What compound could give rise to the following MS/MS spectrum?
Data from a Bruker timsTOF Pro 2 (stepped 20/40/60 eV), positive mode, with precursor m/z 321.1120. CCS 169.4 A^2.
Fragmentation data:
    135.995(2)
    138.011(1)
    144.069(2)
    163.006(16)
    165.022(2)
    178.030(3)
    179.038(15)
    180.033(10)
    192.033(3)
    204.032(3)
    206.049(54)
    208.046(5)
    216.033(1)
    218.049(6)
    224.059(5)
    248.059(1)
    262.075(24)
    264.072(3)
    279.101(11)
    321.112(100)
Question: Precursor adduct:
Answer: [M+H]+
Question: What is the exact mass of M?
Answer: 320.1040
Question: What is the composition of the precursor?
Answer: C15H18ClN4O2+
Question: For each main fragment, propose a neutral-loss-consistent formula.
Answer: 279.101 C13H16ClN4O+; 262.075 C13H13ClN3O+; 206.049 C10H9ClN3+; 180.033 C8H7ClN3+; 163.006 C8H4ClN2+
Question: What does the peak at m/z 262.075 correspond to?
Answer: C13H13ClN3O+
Question: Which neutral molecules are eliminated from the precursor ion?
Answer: C2H2O (ketene) to 279.101
Question: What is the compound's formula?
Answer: C15H17ClN4O2
Question: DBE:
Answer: 9
Question: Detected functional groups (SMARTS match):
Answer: amide; pyridine; morpholine; aryl chloride
Question: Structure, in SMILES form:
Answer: CC(=O)NCC1CN(c2ccc3cc(Cl)cnc3n2)CCO1
